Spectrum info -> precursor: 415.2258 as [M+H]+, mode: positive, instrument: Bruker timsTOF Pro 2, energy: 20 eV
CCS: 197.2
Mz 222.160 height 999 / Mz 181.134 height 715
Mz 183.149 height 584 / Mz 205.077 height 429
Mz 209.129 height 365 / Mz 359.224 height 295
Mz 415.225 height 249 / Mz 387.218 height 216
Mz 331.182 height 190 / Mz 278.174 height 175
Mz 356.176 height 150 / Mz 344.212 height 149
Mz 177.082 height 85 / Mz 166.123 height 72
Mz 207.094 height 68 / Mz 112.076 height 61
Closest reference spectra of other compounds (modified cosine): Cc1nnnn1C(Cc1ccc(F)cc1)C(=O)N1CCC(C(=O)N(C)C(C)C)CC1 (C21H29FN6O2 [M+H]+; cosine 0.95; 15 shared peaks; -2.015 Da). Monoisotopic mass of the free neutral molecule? 414.2180. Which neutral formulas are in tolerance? C21H27FN6O2 (+1.4 ppm), C21H35FN2OS2 (+2.5 ppm), C14H32FN6O5P (+7.1 ppm); 89 CHNOPSFCl formulas within 10 ppm. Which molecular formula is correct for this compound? C21H27FN6O2. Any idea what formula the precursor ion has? C21H28FN6O2+. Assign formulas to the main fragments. 331.182 C19H24FN2O2+, 209.129 C11H17N2O2+, 183.149 C10H19N2O+, 181.134 C10H17N2O+, 166.123 C10H16NO+, 112.076 C6H10NO+. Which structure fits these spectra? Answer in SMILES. Cc1nnnn1C(Cc1ccc(F)cc1)C(=O)N1CCC(C(=O)N2CCCC2)CC1.
